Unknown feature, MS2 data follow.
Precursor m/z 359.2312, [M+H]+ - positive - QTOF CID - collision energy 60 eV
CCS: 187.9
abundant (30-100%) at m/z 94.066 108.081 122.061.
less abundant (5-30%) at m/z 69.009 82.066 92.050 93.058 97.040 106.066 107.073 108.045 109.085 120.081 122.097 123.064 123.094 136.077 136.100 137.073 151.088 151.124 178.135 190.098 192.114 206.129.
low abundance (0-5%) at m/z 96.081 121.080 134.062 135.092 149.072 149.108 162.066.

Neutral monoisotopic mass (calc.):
358.2230
Can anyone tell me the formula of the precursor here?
C17H27N8O+
Assign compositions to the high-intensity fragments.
122.061 C7H8NO+; 108.081 C7H10N+; 94.066 C6H8N+
Identify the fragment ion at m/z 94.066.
C6H8N+
Determine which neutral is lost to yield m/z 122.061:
C10H19N7
Formula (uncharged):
C17H26N8O
Sum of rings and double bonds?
9
Groups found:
tertiary amine; piperidine; pyrrolidine
Proposed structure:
CCc1noc(C23CCN(C)CC2CN(Cc2nnnn2C2CC2)C3)n1
